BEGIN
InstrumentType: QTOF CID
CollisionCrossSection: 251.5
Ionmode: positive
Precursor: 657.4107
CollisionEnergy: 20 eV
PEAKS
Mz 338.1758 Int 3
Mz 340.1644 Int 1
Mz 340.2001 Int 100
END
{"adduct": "[2M+Na]+", "neutral_mass": "317.2103", "formula": "C18H27N3O2"}
